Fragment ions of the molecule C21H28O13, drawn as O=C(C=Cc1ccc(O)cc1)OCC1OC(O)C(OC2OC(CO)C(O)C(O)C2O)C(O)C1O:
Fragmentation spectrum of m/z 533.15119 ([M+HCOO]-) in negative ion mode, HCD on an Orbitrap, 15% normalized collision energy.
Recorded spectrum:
325.09097 100 C15H17O8- | 161.04565 19 C6H9O5- | 113.02456 17 C5H5O3- | 265.07083 13 C13H13O6- | 235.06053 9 C12H11O5- | 487.14358 8 C21H27O13-
